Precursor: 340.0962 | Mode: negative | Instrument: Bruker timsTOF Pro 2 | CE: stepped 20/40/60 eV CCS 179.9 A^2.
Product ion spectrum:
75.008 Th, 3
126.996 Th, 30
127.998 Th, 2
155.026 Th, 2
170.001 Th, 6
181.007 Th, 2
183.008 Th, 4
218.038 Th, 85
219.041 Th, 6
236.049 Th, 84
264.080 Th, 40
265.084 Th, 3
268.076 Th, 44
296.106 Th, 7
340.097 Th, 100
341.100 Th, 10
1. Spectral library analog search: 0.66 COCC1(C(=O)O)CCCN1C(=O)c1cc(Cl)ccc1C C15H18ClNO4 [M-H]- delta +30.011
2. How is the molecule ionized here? [M-H]-
3. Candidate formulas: C17H15F4NO2 (-1.2 ppm), C16H20ClNO5 (+1.4 ppm), C14H16FN3O6 (+3.4 ppm), C12H13F2N7O3 (-3.9 ppm), C10H21ClN5O4P (+4.4 ppm); 75 CHNOPSFCl formulas within 10 ppm
4. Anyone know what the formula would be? C16H20ClNO5
5. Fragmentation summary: 268.076 C13H15ClNO3-; 236.049 C12H11ClNO2-; 218.038 C12H9ClNO-
6. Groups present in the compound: carboxylic acid; amide; methoxy; benzene ring; pyrrolidine; aryl chloride
7. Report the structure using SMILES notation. C1N(C(=O)c2ccc(Cl)cc2OCC)CCC1(COC)C(=O)O
